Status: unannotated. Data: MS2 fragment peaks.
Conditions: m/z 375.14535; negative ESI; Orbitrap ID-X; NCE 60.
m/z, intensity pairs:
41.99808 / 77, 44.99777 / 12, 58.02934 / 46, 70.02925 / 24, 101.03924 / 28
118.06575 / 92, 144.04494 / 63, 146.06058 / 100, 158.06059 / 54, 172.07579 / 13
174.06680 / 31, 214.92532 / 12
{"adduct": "[M-H]-", "formula": "C21H20N4O3", "groups": "amide; lactam; benzene ring; pyrazole", "smiles": "O=C(CCC1Cc2ccccc2NC1=O)Nc1c(-c2ccccc2)[nH][nH]c1=O"}
